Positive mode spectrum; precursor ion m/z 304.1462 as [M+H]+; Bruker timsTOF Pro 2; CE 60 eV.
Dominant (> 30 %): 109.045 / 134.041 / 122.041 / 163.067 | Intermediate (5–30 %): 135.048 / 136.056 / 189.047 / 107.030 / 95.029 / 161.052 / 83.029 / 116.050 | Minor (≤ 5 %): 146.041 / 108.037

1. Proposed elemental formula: C16H18FN3O2
2. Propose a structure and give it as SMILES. c1cc(F)ccc1-n1cncc1C(=O)NCC1CCCOC1
